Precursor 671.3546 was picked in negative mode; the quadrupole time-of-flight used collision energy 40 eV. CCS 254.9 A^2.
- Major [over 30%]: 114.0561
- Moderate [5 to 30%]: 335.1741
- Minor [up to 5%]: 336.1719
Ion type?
[2M-H]-
Which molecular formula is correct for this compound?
C16H24N4O4
Elemental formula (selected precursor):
C32H47N8O8-
Assigned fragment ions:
114.0561 C5H8NO2-
Write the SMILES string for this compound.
CC(NC(=O)N1CCC(C(=O)O)C1)c1nc(C2CCCCC2)no1
